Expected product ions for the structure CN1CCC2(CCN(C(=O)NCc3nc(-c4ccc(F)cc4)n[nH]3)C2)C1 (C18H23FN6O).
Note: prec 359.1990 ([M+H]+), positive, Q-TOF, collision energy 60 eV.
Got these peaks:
{122.040, 100} | {176.063, 44} | {96.081, 32} | {79.055, 23} | {81.070, 14} | {82.066, 13} | {121.045, 12} | {81.058, 12} | {148.057, 11} | {124.112, 9} | {95.074, 7} | {77.040, 7} | {125.080, 7} | {110.097, 6} | {167.120, 6} | {122.097, 5} | {94.068, 5} | {95.048, 5} | {94.065, 5} | {111.056, 4}
Ion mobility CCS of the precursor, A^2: 255.0
